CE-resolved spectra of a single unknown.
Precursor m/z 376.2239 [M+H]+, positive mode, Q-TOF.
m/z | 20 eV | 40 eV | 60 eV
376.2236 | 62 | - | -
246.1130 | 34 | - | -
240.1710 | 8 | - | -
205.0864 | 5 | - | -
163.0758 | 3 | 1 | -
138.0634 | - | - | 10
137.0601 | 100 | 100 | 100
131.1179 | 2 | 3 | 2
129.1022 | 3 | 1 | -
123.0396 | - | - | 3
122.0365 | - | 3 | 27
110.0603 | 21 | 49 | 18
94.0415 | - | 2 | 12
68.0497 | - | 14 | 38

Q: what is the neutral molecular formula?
C20H29N3O4
Can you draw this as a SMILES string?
COc1cc(CN2CCN(CCO)CC2)ccc1OCc1c(C)noc1C
Name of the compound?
2-[4-({4-[(3,5-dimethyl-1,2-oxazol-4-yl)methoxy]-3-methoxyphenyl}methyl)piperazin-1-yl]ethan-1-ol
